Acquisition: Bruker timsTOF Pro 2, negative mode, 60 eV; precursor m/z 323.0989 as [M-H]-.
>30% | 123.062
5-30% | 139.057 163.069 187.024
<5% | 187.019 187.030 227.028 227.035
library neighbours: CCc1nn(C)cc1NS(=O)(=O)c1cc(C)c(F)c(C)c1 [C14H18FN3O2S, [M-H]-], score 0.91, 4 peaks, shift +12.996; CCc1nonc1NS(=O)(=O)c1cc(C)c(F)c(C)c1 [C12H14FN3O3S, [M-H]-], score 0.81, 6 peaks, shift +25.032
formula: C14H17FN4O2S
smiles: Cc1cc(S(=O)(=O)Nc2nc3n(n2)CCCC3)cc(C)c1F
name: 4-fluoro-3,5-dimethyl-N-{5H,6H,7H,8H-[1,2,4]triazolo[1,5-a]pyridin-2-yl}benzene-1-sulfonamide
